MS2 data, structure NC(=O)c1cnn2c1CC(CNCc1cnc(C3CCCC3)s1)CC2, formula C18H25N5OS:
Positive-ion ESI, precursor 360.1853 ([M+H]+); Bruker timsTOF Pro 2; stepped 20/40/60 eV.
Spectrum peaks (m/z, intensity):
77.0399;2
79.0555;5
88.0227;3
98.0070;37
100.0223;4
124.0224;7
132.0817;5
133.0890;4
149.0429;6
154.0694;7
161.0721;7
166.0693;100
178.0982;10
190.0986;6
195.1255;7
343.1596;19
360.1861;30
Ion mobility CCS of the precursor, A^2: 179.8
